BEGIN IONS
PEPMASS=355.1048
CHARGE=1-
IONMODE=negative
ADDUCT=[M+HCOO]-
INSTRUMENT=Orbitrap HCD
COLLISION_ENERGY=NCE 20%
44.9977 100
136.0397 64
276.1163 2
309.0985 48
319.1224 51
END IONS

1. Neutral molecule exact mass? 310.1066
2. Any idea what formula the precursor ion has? C17H15N4O5-
3. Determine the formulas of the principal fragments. 309.0985 C16H13N4O3-, 44.9977 CHO2-
4. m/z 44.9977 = CHO2-
5. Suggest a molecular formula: C16H14N4O3
6. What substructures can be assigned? urea; benzene ring; pyridine; pyrazole
7. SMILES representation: O=C(NCc1cnn2ccccc12)Nc1ccc2c(c1)OCO2
